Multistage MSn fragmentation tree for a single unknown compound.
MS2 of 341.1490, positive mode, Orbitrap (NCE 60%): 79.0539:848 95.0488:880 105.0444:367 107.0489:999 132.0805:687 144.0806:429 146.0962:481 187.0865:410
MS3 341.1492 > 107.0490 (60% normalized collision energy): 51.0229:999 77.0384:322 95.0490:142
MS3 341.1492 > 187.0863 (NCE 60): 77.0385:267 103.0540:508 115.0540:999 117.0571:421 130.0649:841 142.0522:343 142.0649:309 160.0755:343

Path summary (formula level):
C19H21N2O4+ -(C12H14N2O3)-> C7H7O+
C19H21N2O4+ -(C8H10O3)-> C11H11N2O+
Precursor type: [M+H]+. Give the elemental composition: C19H20N2O4. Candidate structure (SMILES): COC(=O)N1CCc2ccc(NC(=O)COc3ccccc3)cc2C1.
